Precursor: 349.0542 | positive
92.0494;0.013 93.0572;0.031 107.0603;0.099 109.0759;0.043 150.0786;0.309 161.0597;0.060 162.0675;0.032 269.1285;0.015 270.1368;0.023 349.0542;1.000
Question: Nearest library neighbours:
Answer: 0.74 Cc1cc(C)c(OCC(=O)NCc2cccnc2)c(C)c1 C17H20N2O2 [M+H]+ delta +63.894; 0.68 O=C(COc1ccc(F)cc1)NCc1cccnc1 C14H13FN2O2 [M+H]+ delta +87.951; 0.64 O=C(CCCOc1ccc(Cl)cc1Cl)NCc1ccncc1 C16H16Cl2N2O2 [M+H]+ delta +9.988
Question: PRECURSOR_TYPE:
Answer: [M+H]+
Question: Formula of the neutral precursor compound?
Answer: C16H17BrN2O2
Question: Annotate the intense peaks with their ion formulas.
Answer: 161.0597 C10H9O2+, 150.0786 C8H10N2O+, 107.0603 C6H7N2+
Question: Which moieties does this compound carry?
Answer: amide; benzene ring; pyridine; aryl bromide
Question: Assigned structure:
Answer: Cc1cc(C)c(OCC(=O)NCc2cccnc2)c(Br)c1
Question: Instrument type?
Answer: Orbitrap ID-X
Question: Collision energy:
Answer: NCE 20%
